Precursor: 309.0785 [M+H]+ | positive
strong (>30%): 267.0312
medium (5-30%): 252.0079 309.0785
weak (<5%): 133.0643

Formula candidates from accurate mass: C10H17ClN4O3S (+0.8 ppm), C15H16O5S (-2.0 ppm), C8H19ClFN2O5P (+2.6 ppm); 31 CHNOPSFCl formulas within 5 ppm. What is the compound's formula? C15H16O5S. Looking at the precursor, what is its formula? C15H17O5S+. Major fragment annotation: 267.0312 C12H11O5S+; 252.0079 C11H8O5S+. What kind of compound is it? Organoheterocyclic compounds > Isothiochromenes. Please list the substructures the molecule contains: ester, methoxy, benzene ring. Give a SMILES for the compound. c1(OC)ccc2cc(C(=O)OC(C)C)sc(=O)c2c1OC. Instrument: Orbitrap ID-X. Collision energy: 20% (normalized).
